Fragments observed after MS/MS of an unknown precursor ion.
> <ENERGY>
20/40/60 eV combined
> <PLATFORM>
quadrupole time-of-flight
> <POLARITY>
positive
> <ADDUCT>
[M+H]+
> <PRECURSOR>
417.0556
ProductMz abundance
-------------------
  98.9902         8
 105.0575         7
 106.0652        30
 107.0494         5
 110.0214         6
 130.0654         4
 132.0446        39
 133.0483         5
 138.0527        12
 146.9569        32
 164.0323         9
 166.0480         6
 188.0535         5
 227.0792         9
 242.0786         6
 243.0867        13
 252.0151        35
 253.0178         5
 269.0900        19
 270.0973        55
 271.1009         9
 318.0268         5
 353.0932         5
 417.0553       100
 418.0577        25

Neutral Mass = 416.0476
Precursor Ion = C17H16F3N2O3S2+
Formula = C17H15F3N2O3S2
Smiles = C#CCN(CC(F)(F)F)C(=O)Cc1ccc(NS(=O)(=O)c2cccs2)cc1
